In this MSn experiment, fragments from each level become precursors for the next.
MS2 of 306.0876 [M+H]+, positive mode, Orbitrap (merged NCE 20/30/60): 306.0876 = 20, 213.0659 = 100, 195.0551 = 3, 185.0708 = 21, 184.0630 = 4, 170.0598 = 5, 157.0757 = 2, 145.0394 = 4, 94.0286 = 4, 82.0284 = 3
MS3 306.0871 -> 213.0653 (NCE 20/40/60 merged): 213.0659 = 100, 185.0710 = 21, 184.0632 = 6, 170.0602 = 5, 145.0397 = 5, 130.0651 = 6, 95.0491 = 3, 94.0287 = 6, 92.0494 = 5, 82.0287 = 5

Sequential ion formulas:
C17H12N3O3+ -(C5H3NO)-> C12H9N2O2+
- Determine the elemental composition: C17H11N3O3
- Identify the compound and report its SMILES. O=c1c2ccccc2nc(-c2ccco2)n1N=Cc1ccco1
